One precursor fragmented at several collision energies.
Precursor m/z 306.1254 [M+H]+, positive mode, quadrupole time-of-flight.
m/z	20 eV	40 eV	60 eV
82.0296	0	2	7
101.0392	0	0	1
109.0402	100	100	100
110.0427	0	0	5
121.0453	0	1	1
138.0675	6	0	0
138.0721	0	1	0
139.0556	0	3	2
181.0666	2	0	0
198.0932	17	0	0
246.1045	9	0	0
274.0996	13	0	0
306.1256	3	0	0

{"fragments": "274.0996 C14H13FN3O2+; 198.0932 C10H13FNO2+; 109.0402 C5H5N2O+", "formula": "C15H16FN3O3", "smiles": "n1cc(C(=O)NCC(C(=O)OC)c2ccc(F)cc2)c(C)[nH]1"}
